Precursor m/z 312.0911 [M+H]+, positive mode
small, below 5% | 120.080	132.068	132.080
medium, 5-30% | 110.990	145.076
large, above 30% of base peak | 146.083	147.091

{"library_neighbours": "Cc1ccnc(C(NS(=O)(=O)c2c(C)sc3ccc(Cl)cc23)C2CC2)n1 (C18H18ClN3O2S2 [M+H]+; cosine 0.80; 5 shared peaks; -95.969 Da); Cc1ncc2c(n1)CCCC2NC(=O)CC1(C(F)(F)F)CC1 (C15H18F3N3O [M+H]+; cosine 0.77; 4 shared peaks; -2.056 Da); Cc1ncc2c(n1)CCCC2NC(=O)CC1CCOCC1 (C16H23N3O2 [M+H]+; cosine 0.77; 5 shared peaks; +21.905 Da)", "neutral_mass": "311.0841", "formula": "C15H13N5OS", "smiles": "CN(C)c1ccc(-c2nnc3sc(-c4ccco4)nn23)cc1", "instrument": "Orbitrap ID-X", "collision_energy": "60% (normalized)"}
